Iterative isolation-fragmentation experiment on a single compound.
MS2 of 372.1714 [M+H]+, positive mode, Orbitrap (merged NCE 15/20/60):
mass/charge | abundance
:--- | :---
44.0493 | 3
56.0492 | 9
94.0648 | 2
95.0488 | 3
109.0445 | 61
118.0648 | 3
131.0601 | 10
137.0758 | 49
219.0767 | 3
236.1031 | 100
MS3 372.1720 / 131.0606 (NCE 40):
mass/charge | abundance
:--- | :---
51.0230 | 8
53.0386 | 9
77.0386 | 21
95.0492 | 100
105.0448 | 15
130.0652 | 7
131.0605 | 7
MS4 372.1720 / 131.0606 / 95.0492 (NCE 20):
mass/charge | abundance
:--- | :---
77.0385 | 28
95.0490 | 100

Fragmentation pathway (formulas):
C20H23FN3O3+, minus C12H16FNO3 gives C8H7N2+
FORMULA	C20H22FN3O3
SMILES	CC(C)(NCC(O)Cn1c(-c2ccccc2)noc1=O)c1cccc(F)c1
